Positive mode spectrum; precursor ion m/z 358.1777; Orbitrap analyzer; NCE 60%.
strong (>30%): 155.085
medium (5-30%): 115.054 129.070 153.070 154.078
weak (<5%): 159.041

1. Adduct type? [M+H]+
2. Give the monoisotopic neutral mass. 357.1704
3. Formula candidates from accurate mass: C22H22F3N (0.0 ppm), C19H29ClFNS (+3.1 ppm), C10H25FN7O4P (+4.1 ppm), C14H29F2N3OS2 (-4.4 ppm); 28 CHNOPSFCl formulas within 5 ppm
4. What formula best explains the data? C22H22F3N
5. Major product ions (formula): 155.085 C12H11+, 154.078 C12H10+, 153.070 C12H9+
6. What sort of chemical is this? Benzenoids > Naphthalenes
7. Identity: Cinacalcet
8. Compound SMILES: CC(NCCCc1cccc(C(F)(F)F)c1)c1cccc2ccccc12
